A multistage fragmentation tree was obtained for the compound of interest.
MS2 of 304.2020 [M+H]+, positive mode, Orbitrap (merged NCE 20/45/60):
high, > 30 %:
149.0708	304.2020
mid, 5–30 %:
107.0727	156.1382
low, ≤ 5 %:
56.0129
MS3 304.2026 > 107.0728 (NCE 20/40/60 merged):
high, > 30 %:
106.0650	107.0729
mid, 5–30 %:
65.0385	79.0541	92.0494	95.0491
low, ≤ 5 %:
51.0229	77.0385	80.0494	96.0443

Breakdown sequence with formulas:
C17H26N3O2+ -(C10H17N2O2)-> C7H9N+
Question: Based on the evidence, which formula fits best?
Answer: C17H25N3O2
Question: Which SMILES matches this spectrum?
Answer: Cc1cncc(CNC(=O)N2CCCC3(CCOCC3)C2)c1
